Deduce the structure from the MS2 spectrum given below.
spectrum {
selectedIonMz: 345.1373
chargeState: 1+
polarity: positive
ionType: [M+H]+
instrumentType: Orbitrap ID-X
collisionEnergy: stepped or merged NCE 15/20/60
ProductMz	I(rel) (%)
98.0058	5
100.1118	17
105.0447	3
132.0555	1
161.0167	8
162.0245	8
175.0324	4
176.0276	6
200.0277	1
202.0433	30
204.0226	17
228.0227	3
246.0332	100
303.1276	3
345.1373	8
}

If [M+H]+ is correct, the neutral compound is 345.1373 - 1.0073 = 344.1300 Da.
We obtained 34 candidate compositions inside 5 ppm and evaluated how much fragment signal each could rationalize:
C16H22ClFN2O3 -0.8 ppm, 97%
C17H20N4O2S -2.0 ppm, 100%
C11H19F3N4O5 -2.1 ppm, 95%
The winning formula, C17H20N4O2S, shows a -2.0 ppm deviation and RDBE 10.
The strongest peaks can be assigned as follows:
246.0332 C11H8N3O2S+, loss of C6H13N
204.0226 C9H6N3OS+, loss of C8H15NO
202.0433 C10H8N3S+, loss of C7H13NO2
176.0276 C8H6N3S+, loss of C9H15NO2
162.0245 C8H6N2S+, loss of C9H15N2O2
161.0167 C8H5N2S+, loss of C9H16N2O2
100.1118 C6H14N+, loss of C11H7N3O2S
Here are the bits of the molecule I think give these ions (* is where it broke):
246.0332 *C(=O)c1snc(-c2ccccn2)c1NC(C)=O
176.0276 *Nc1c(-c2ccccn2)nsc1*
162.0245 *c1snc(-c2ccccn2)c1*
161.0167 *c1snc(-c2ccccn2)c1*
Record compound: N-[5-(4-METHYLPIPERIDINE-1-CARBONYL)-3-(PYRIDIN-2-YL)-1,2-THIAZOL-4-YL]ACETAMIDE [C17H20N4O2S] CC(=O)Nc1c(-c2ccccn2)nsc1C(=O)N1CCC(C)CC1
